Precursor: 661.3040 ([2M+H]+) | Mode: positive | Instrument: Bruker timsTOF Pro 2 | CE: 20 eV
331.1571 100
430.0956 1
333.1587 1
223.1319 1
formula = C17H19FN4O2
